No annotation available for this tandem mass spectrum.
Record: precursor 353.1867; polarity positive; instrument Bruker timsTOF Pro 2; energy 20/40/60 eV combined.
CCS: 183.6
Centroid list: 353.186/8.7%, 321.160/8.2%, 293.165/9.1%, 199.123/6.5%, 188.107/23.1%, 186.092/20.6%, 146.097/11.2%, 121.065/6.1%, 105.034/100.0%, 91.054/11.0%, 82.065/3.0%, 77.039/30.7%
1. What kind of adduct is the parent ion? [M+H]+
2. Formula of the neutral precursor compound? C21H24N2O3
3. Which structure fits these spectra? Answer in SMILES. COC(C(=O)NC1CCN(C(=O)c2ccccc2)CC1)c1ccccc1
4. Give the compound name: N-(1-benzoylpiperidin-4-yl)-2-methoxy-2-phenylacetamide
